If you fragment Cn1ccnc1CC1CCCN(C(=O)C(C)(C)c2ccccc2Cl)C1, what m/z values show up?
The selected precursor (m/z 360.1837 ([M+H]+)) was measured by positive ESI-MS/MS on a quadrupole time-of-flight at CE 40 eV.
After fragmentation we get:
TALL [> 30 %]: m/z 125.0161; 153.0472; 180.1505; 360.1853
SHORT [≤ 5 %]: m/z 163.1236
